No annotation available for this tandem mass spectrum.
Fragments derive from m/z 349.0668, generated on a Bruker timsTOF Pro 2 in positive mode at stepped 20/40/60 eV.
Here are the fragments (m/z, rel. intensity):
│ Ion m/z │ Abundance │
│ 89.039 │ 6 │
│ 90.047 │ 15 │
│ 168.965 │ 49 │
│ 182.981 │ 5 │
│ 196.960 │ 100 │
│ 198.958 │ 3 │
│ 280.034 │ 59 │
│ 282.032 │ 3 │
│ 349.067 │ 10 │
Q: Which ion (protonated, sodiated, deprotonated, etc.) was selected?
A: [M+H]+
Q: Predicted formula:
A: C15H17BrN4O
Q: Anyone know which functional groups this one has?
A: amide, benzene ring, piperidine, aryl bromide
Q: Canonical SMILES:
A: Cc1cc(Br)cc(C(=O)N2CCC(n3ccnn3)CC2)c1
